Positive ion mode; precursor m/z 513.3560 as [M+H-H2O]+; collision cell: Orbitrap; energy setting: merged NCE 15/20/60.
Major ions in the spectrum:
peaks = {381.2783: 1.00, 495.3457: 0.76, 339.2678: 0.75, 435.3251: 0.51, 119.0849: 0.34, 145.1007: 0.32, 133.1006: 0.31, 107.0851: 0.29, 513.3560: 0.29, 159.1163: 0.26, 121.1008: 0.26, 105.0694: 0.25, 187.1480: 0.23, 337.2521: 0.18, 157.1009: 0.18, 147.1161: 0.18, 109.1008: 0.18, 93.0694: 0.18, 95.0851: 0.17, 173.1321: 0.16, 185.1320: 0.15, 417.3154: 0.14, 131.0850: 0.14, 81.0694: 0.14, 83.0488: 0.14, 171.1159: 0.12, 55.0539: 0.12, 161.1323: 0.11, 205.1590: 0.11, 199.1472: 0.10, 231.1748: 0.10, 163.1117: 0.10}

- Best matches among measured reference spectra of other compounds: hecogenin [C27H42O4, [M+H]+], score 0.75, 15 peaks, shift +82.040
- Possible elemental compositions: C21H43F5N10 (+0.1 ppm), C27H54Cl2F2N2O (+2.2 ppm), C32H50O6 (-2.7 ppm), C25H50ClF3N4O2 (+3.5 ppm), C23H47ClN10O2 (+3.9 ppm); 56 CHNOPSFCl formulas within 5 ppm
- Which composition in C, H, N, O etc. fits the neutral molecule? C32H50O6
- Major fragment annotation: 495.3457 C32H47O4+; 381.2783 C26H37O2+; 339.2678 C24H35O+
- What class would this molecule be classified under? Lipids and lipid-like molecules > Prenol lipids
- Proposed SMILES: CC(=O)OC(C1CC(C)C2=C3CC(O)C4C5(C)CCC(=O)C(C)(C)C5CCC4(C)C3(C)CC2O1)C(C)(C)O
- Common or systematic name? Alisol F 24-acetate
- Taxa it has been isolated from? Phellodendron amurense
